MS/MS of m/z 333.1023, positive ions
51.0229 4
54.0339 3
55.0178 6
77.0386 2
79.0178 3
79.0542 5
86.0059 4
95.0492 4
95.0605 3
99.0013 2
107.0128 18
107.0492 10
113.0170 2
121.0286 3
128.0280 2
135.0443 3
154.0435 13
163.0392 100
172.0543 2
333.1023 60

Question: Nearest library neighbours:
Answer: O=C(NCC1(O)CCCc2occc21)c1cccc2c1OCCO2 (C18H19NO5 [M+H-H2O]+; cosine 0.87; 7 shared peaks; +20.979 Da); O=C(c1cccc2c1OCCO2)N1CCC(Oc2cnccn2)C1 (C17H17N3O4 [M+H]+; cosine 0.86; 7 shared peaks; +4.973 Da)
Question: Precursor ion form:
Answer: [M+H]+
Question: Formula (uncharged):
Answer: C15H16N4O3S
Question: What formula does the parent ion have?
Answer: C15H17N4O3S+
Question: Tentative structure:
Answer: Cc1nnc(N2CC(NC(=O)c3cccc4c3OCCO4)C2)s1
Question: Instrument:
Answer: Orbitrap ID-X, MSn scans merged into one pseudo-MS2
Question: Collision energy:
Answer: NCE 20/30/40/45/60 merged
